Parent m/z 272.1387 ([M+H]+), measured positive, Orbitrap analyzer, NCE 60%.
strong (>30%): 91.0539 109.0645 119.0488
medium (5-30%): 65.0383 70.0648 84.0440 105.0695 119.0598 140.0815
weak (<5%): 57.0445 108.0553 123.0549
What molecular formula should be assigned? C15H17N3O2
Molecular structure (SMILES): Cc1ccc(C(=O)N2CCC(c3cc(O)[nH]n3)C2)cc1
